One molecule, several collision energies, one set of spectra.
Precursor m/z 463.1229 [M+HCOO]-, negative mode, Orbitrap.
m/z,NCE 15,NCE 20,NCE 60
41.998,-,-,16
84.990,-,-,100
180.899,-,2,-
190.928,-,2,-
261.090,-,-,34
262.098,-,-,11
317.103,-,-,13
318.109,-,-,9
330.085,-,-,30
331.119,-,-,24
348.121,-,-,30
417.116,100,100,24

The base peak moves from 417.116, C20H16F3N4O3-, at the lowest energy to 84.990, CF3O-, at the highest.
Annotate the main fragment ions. 417.116 C20H16F3N4O3-; 331.119 C17H14F3N4-; 262.098 C16H12N3O-; 84.990 CF3O-; 41.998 CNO-
Which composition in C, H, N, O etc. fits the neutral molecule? C20H17F3N4O3
Classification: Organoheterocyclic compounds > Diazines > Pyrimidines and pyrimidine derivatives
SMILES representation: c1cc(C(=O)NCCO)cc(-c2cc(Nc3ccc(OC(F)(F)F)cc3)ncn2)c1
Which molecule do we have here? GNF-5
